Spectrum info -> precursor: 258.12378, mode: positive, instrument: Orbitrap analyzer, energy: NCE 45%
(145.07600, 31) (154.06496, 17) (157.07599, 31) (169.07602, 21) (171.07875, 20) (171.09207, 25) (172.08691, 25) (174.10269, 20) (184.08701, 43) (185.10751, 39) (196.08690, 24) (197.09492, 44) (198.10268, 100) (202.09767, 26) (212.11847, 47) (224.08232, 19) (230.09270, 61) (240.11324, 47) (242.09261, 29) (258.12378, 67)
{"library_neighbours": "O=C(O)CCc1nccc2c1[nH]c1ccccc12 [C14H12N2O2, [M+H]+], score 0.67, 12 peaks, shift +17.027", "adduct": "[M+H]+", "neutral_mass": "257.1164", "formula": "C14H15N3O2", "neutral_losses": "C2H4 (ethylene) to 230.09270, CH2O2 (formic acid (or H2O + CO)) to 212.11847", "smiles": "Cn1nc(C2CC2)c2c(C(=O)O)cc(C3CC3)nc21", "name": "3,6-Dicyclopropyl-1-methyl-1H-pyrazolo[3,4-b]pyridine-4-carboxylic acid"}
